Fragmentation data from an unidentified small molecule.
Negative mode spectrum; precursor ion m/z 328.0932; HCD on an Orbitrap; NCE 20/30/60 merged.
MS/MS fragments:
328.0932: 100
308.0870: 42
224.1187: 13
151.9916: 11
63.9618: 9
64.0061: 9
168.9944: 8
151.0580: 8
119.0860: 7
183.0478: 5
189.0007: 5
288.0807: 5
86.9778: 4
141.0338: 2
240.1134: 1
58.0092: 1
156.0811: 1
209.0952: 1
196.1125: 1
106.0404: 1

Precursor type [M-H]-; M(neutral) = 328.0932 + 1.0073 = 329.1005 Da.
We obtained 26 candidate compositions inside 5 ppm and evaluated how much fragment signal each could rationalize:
C13H19ClF3NO3 -0.2 ppm, 49%
C12H19F3NO4P +0.3 ppm, 53%
C14H17F2N3O2S -1.5 ppm, 69%
C12H11F4N7 -2.2 ppm, 43%
C8H17ClFN7O4 -3.0 ppm, 60%
C14H17F2N3O2S accounts for m/z 288.0807 as C14H14N3O2S-, something the runner-up C8H17ClFN7O4 cannot do.
C14H17F2N3O2S is favoured by the fragmentation data (-1.5 ppm; RDBE 7).
Top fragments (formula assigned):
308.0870 C14H15FN3O2S-, loss of hydrogen fluoride (FH)
288.0807 C14H14N3O2S-, loss of F2H2
183.0478 C9H11O2S-, loss of C5H5F2N3
119.0860 C9H11-, loss of C5H5F2N3O2S
63.9618 O2S-, loss of C14H16F2N3
Substructure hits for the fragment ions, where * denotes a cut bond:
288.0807 *C(*)c1n[nH]c(C)c1NS(=O)(=O)c1c(C)cc(C)cc1C
183.0478 *S(=O)(=O)c1c(C)cc(C)cc1C
119.0860 *c1c(C)cc(C)cc1C
Compound: Cc1[nH]nc(C(F)F)c1NS(=O)(=O)c1c(C)cc(C)cc1C; Formula: C14H17F2N3O2S
